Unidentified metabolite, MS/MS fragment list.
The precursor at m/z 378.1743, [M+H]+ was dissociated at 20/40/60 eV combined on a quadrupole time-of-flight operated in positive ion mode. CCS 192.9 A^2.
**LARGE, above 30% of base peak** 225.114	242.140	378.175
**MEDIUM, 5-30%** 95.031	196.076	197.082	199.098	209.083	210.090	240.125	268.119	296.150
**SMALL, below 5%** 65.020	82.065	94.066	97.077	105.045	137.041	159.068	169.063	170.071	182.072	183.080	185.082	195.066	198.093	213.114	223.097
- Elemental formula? C18H21F2N5O2
- Substance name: 1-(4-{[4,5'-bipyrimidin]-2-yl}piperidin-1-yl)-3-(2,2-difluoroethoxy)propan-1-one
- Connectivity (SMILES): O=C(CCOCC(F)F)N1CCC(c2nccc(-c3cncnc3)n2)CC1
